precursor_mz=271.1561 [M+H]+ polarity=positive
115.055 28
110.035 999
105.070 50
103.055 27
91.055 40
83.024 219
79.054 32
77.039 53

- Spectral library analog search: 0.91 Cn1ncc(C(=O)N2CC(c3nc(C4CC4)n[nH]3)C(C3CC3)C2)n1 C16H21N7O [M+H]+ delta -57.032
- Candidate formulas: C15H18N4O (+2.8 ppm), C15H26S2 (+4.6 ppm), C9H20F2N4O3 (-5.6 ppm), C11H24ClFN2O2 (-8.2 ppm); 16 CHNOPSFCl formulas within 10 ppm
- Formula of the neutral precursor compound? C15H18N4O
- Composition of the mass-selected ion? C15H19N4O+
- Key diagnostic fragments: 91.055 = benzyl/tropylium, 77.039 = phenyl
- Functional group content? amide; benzene ring
- SMILES: Cn1cnc(C(=O)N2CC(C)(C)C2c2ccccc2)n1
- Compound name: 3-(3,3-dimethyl-2-phenylazetidine-1-carbonyl)-1-methyl-1H-1,2,4-triazole
- MS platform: Bruker timsTOF Pro 2
- Energy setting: 60 eV
- Collision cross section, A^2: 162.3
